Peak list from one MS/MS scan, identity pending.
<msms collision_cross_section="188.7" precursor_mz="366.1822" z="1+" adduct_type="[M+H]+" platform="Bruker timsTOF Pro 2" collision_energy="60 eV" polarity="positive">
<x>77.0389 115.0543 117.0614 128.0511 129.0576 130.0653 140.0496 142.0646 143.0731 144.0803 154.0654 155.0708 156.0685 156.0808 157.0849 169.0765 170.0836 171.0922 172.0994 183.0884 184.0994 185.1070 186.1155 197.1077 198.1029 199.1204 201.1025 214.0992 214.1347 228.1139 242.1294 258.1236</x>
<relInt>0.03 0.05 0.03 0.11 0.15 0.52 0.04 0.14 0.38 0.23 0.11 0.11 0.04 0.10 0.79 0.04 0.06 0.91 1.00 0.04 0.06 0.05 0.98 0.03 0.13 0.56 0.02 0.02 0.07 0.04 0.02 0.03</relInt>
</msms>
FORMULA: C21H23N3O3
SMILES: c1cccc2nc(N(C)C)cc(C(=O)N3CCOCC3c3ccc(C)o3)c12
